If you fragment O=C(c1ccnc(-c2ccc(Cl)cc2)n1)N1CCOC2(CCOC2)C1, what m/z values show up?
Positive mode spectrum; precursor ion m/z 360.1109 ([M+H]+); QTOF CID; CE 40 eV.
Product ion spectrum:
{"peaks": [[360.1129,150,"C18H19ClN3O3+"],[332.1161,107,"C17H19ClN3O2+"],[260.0595,340,"C13H11ClN3O+"],[219.0322,62,"C11H8ClN2O+"],[216.0332,117,"C11H7ClN3+"],[191.0379,825,"C10H8ClN2+"],[189.0223,999,"C10H6ClN2+"],[83.0498,418,"C5H7O+"]]}
CCS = 183.8
